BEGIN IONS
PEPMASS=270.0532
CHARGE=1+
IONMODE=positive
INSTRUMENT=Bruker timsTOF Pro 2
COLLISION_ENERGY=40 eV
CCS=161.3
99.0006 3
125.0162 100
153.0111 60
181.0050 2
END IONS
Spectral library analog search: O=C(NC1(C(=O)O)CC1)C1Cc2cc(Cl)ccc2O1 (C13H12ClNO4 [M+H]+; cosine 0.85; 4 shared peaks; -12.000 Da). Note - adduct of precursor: [M+H]+. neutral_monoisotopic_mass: 269.0455. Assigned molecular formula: C12H12ClNO4. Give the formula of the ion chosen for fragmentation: C12H13ClNO4+. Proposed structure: C(=O)(NCCC(=O)O)C1Cc2cc(Cl)ccc2O1.
